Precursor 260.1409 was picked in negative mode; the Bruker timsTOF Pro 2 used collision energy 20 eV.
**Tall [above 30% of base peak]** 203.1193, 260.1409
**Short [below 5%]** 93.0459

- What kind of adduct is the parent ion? [M-H]-
- Which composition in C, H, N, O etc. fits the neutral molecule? C14H19N3O2
- Precursor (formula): C14H18N3O2-
- Putative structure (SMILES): CCCC1CC1C(=O)Nc1cccc(C(=O)NC)n1
